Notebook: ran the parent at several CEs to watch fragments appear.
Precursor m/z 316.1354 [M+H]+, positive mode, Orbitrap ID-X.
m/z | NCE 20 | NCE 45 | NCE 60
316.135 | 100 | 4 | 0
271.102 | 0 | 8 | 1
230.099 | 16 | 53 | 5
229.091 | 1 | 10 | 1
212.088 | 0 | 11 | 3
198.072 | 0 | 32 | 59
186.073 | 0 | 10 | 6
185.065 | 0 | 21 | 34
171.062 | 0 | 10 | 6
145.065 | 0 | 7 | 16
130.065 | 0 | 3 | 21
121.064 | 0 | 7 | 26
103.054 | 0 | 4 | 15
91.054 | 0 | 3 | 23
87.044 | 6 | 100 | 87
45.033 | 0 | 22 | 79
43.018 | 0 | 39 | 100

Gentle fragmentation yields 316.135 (C15H20F2NO4+) as the main ion, while stronger fragmentation makes 43.018 (C2H3O+) the main ion.
fragments: 230.099 C11H14F2NO2+; 212.088 C11H12F2NO+; 198.072 C10H10F2NO+; 186.073 C9H10F2NO+; 185.065 C9H9F2NO+; 171.062 C9H9F2O+; 145.065 C10H9O+; 130.065 C9H8N+
formula: C15H19F2NO4
smiles: O=C(O)CCCN1CCOC(c2ccc(OC(F)F)cc2)C1
